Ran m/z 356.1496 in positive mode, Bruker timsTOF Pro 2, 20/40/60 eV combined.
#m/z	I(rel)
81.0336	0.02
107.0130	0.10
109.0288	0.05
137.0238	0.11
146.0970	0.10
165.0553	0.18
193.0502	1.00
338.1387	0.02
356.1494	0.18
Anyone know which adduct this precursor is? [M+H]+. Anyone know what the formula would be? C20H21NO5. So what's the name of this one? [2-(8-methoxy-2,3-dihydro-1,4-benzodioxine-6-carbonyl)-1,2,3,4-tetrahydroisoquinolin-1-yl]methanol. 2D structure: c1cccc2c1C(CO)N(C(=O)c1cc(OC)c3c(c1)OCCO3)CC2.
